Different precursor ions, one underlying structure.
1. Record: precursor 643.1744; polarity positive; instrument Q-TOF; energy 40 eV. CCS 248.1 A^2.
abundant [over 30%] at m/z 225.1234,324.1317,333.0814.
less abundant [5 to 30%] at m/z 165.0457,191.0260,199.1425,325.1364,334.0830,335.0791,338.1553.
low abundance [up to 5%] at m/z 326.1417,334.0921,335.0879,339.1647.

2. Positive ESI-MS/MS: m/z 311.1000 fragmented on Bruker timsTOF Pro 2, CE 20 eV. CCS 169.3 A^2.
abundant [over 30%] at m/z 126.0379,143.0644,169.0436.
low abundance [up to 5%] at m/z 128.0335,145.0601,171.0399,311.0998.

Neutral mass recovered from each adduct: 310.0926 from 643.1744 as [2M+Na]+; 310.0927 from 311.1000 as [M+H]+.
Which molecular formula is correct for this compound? C13H18N4OS2
What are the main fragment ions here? from the [M+H]+ precursor, 169.0436 C7H9N2OS+, 143.0644 C6H11N2S+, 126.0379 C6H8NS+
Tentative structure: Cc1csc(C(C)NC(=O)NC(C)c2nc(C)cs2)n1
